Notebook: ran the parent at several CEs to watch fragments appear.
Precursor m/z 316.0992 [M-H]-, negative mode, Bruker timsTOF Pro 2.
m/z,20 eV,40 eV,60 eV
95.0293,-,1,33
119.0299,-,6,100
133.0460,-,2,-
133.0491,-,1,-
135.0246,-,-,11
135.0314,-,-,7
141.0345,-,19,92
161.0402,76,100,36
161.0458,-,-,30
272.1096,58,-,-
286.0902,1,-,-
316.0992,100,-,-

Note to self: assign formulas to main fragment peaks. 272.1096 C16H15FNO2-; 141.0345 C10H5O-; 135.0246 C11H3-; 95.0293 C6H4F-
Determine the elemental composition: C17H16FNO4
What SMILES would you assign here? C(=O)(c1ccc(-c2ccc(F)cc2)o1)N1CCC(C)(C(=O)O)C1
Name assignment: 1-[5-(4-fluorophenyl)furan-2-carbonyl]-3-methylpyrrolidine-3-carboxylic acid
